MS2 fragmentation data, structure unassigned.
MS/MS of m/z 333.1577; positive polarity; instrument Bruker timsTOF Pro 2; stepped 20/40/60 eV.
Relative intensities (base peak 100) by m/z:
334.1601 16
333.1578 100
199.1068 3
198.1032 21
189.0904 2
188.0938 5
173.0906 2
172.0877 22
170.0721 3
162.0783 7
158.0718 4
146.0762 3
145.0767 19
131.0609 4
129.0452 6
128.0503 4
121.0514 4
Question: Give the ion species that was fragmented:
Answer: [M+H]+
Question: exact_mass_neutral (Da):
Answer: 332.1498
Question: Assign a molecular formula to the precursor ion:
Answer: C17H17N8+
Question: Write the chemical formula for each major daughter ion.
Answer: 198.1032 C12H12N3+; 172.0877 C10H10N3+; 162.0783 C7H8N5+
Question: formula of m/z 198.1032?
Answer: C12H12N3+
Question: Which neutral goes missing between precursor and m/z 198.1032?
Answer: C5H5N5
Question: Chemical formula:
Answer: C17H16N8
Question: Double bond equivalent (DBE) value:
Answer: 14
Question: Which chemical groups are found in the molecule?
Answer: benzene ring, piperazine, pyrimidine
Question: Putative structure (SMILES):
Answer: c1ccc2c(N3CCN(c4ccc5nncn5n4)CC3)ncnc2c1
